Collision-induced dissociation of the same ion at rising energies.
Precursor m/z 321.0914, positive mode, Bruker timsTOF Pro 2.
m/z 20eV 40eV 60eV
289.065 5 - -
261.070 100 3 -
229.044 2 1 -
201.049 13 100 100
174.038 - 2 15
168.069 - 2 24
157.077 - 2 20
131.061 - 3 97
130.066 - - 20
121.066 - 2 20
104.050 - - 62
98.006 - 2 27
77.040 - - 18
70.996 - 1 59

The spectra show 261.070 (C13H13N2O2S+) as the strongest signal at low energy, with 201.049 (C11H9N2S+) taking its place at high energy.
1. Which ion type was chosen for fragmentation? [M+H]+
2. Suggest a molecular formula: C15H16N2O4S
3. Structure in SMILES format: COC(=O)Cc1csc(NC(=O)C(OC)c2ccccc2)n1
